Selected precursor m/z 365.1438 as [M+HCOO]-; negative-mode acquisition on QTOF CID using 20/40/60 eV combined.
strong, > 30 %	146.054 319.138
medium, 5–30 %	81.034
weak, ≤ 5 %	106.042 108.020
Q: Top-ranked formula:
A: C16H18F2N4O
Q: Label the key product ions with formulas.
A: 319.138 C16H17F2N4O-, 146.054 C5H6F2N3-, 108.020 C4H2N3O-, 81.034 C5H5O-
Q: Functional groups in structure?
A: urea, benzene ring, pyrazole
Q: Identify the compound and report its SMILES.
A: O=C(Nc1cnn(CC(F)F)c1)NC1(c2ccccc2)CCC1
